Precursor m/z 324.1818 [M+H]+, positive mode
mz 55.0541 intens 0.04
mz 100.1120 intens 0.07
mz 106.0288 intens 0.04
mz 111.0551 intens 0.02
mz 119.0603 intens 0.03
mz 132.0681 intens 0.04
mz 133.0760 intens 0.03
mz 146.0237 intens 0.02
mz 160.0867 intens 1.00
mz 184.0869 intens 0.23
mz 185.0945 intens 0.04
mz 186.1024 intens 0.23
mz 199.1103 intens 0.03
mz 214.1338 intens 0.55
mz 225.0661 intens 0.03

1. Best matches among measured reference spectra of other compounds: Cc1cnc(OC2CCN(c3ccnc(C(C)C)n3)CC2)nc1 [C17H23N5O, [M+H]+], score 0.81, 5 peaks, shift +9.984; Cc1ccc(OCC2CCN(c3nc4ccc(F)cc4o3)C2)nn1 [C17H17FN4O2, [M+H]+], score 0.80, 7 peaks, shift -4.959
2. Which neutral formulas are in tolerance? C10H22F5N5O (+0.2 ppm), C18H21N5O (-0.3 ppm), C14H26FNO6 (+0.3 ppm), C10H23ClFN9 (-1.2 ppm), C15H27F2NO2S (+4.5 ppm); 11 CHNOPSFCl formulas within 5 ppm
3. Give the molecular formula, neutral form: C18H21N5O
4. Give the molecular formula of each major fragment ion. 214.1338 C13H16N3+; 186.1024 C11H12N3+; 185.0945 C11H11N3+; 184.0869 C11H10N3+; 160.0867 C9H10N3+; 132.0681 C8H8N2+; 106.0288 C6H4NO+; 55.0541 C4H7+
5. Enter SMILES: Cc1ccc(OCC2CCN(c3nc4ccccc4n3C)C2)nn1
6. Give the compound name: 1-methyl-2-(3-{[(6-methylpyridazin-3-yl)oxy]methyl}pyrrolidin-1-yl)-1H-1,3-benzodiazole
7. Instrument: Orbitrap ID-X
8. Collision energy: NCE 60
